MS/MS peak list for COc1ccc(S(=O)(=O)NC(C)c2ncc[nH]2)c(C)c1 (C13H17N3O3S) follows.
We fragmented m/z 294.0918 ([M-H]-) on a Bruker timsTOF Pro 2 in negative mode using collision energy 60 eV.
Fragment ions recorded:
78.9730 | 181
121.0534 | 999
185.0132 | 63
185.0196 | 74
